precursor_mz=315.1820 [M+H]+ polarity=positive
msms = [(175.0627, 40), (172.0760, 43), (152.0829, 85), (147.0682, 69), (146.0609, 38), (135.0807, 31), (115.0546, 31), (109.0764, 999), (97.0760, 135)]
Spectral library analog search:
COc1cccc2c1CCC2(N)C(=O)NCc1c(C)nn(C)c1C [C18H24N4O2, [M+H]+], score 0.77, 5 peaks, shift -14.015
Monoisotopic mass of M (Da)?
314.1743
Identify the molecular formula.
C17H22N4O2
What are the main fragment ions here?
172.0760 C11H10NO+, 152.0829 C7H10N3O+, 147.0682 C7H7N4+, 146.0609 C9H8NO+, 135.0807 C9H11O+, 115.0546 C9H7+, 109.0764 C6H9N2+, 97.0760 C5H9N2+
Which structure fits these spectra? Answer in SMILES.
COc1ccc2c(c1)CN(C(=O)NCc1cnn(C)c1C)CC2
Which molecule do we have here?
N-[(1,5-dimethyl-1H-pyrazol-4-yl)methyl]-7-methoxy-1,2,3,4-tetrahydroisoquinoline-2-carboxamide
MS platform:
Bruker timsTOF Pro 2
Energy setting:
60 eV
CCS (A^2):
176.9
